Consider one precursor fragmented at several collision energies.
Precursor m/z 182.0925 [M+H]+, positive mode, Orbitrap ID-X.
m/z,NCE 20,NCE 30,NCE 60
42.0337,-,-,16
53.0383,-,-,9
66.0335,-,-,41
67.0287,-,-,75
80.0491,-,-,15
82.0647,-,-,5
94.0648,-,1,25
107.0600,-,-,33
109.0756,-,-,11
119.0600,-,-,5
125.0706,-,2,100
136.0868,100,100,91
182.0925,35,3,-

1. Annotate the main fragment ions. 136.0868 C7H10N3+; 109.0756 C6H9N2+; 107.0600 C6H7N2+; 42.0337 C2H4N+
2. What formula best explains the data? C8H11N3O2
3. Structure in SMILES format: Cc1cc(C)nc(NCC(=O)O)n1
